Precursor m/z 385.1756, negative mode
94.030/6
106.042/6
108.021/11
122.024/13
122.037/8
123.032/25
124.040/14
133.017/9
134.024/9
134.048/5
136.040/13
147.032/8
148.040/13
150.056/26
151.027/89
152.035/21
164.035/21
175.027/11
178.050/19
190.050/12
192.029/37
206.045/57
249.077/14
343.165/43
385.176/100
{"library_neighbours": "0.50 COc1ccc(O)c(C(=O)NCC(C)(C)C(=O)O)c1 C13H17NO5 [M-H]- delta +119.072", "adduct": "[M-H]-", "formula": "C21H26N2O5", "fragments": "343.165 C19H23N2O4-; 206.045 C10H8NO4-; 192.029 C9H6NO4-; 164.035 C8H6NO3-; 152.035 C7H6NO3-; 151.027 C7H5NO3-; 150.056 C8H8NO2-; 123.032 C6H5NO2-", "class": "Organoheterocyclic compounds > Benzoxazines > Benzoxazinones", "name": "Olodaterol", "smiles": "CC(C)(Cc1ccc(OC)cc1)NCC(O)c1cc(O)cc2c1OCC(=O)N2", "instrument": "Orbitrap ID-X, MSn scans merged into one pseudo-MS2", "collision_energy": "merged NCE 20/40/45/60"}
